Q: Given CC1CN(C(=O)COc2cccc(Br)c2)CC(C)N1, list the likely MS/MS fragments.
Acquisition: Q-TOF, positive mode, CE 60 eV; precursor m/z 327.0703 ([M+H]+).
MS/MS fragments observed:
STRONG [above 30% of base peak] | 154.950
MEDIUM [5-30%] | 78.047 / 84.045 / 82.066 / 99.069 / 75.023 / 184.959 / 76.031
WEAK [below 5%] | 84.083 / 182.957 / 96.081 / 106.041 / 156.967 / 98.060
CCS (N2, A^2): 167.0
